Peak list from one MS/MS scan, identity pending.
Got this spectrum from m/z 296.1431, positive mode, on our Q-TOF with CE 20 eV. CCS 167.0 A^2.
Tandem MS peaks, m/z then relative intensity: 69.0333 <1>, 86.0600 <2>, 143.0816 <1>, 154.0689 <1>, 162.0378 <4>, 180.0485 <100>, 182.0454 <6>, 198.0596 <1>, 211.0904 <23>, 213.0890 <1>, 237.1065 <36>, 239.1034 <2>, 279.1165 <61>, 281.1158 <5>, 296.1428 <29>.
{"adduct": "[M+H]+", "formula": "C14H21N3O2S", "smiles": "CC(CC(N)=O)N(C)C(=O)c1scnc1C1CCCC1"}
